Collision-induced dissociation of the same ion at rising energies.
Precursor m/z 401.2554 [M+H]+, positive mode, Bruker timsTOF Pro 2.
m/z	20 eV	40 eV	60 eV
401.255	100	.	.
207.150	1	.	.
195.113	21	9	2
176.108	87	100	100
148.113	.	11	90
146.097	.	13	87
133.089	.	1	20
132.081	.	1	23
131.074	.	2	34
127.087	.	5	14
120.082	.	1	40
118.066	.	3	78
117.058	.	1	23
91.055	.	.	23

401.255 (C22H33N4O3+) dominates at low energy and 176.108 (C11H14NO+) at high energy.
{"fragments": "195.113 C10H15N2O2+, 176.108 C11H14NO+, 148.113 C10H14N+, 146.097 C10H12N+, 133.089 C9H11N+, 132.081 C9H10N+, 131.074 C9H9N+, 127.087 C6H11N2O+", "formula": "C22H32N4O3", "name": "1-(1-cyclopropanecarbonylpiperidin-4-yl)-3-methyl-3-{[2-(morpholin-4-yl)phenyl]methyl}urea", "smiles": "CN(Cc1ccccc1N1CCOCC1)C(=O)NC1CCN(C(=O)C2CC2)CC1"}
